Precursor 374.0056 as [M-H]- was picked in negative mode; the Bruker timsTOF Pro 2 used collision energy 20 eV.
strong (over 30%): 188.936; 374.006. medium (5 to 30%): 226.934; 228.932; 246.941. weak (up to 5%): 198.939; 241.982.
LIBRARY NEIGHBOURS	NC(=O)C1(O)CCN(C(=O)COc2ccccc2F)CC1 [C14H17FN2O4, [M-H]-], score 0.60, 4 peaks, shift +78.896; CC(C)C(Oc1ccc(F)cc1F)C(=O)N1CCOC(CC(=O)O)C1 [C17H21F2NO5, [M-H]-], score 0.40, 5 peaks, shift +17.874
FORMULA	C14H15BrFNO5
SMILES	OC(=O)CC1CN(C(=O)COc2ccc(Br)cc2F)CCO1
NAME	2-{4-[2-(4-bromo-2-fluorophenoxy)acetyl]morpholin-2-yl}acetic acid
